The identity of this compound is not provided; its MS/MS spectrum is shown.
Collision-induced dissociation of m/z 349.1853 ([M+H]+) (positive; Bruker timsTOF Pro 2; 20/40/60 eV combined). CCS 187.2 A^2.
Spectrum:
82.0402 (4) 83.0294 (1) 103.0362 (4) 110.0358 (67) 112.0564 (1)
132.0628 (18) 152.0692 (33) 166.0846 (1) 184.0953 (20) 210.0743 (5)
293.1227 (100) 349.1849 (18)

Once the [M+H]+ adduct is accounted for, M = 349.1853 - 1.0073 = 348.1780 Da.
formula_candidates=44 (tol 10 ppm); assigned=C15H23F3N4O2; error=+2.0 ppm; rdbe=5
Product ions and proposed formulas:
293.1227 C11H16F3N4O2+, loss of butene (C4H8)
210.0743 C8H11F3NO2+, loss of C7H13N3
184.0953 C7H13F3NO+, loss of C8H11N3O
152.0692 C6H9F3N+, loss of C9H15N3O2
132.0628 C6H8F2N+, loss of C9H16FN3O2
103.0362 C5H5F2+, loss of C10H19FN4O2
82.0402 C3H4N3+, loss of C12H20F3NO2
Fragmentation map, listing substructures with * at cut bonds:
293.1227 *n1cc(NC(=O)N2CCC(OC)(C(F)(F)F)CC2)cn1
210.0743 *C(=O)N1CCC(OC)(C(F)(F)F)CC1
184.0953 *N1CCC(OC)(C(F)(F)F)CC1
152.0692 *N1CCC(*)(C(F)(F)F)CC1
Hence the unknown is C1CC(OC)(C(F)(F)F)CCN1C(=O)Nc1cnn(C(C)(C)C)c1, corresponding to C15H23F3N4O2.
Closely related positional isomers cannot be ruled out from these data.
